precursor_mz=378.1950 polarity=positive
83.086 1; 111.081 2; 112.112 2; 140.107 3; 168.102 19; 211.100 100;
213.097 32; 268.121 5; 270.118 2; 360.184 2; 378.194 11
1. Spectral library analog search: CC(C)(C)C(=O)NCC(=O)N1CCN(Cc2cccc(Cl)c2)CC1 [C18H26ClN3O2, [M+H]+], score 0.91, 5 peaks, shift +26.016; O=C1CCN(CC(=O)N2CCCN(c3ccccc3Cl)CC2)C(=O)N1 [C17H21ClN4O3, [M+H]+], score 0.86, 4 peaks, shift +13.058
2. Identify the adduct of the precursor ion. [M+H]+
3. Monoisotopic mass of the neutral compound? 377.1870
4. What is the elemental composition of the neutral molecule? C20H28ClN3O2
5. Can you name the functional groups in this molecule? amide; aniline nitrogen; benzene ring; piperazine; aryl chloride
6. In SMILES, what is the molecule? Cc1ccc(Cl)cc1N1CCN(C(=O)CNC(=O)C2CCCCC2)CC1
7. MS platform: Bruker timsTOF Pro 2
8. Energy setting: 20 eV
9. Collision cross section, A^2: 189.3
